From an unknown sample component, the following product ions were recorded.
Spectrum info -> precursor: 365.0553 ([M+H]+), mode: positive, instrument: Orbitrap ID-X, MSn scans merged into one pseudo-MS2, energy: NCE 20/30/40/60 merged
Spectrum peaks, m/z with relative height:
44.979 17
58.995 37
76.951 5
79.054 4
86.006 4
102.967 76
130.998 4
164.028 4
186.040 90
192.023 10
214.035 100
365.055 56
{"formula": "C15H16N4OS3", "smiles": "N(C(=O)CSc1nc(C(C)(C)C)cs1)c1cccc2nsnc12"}
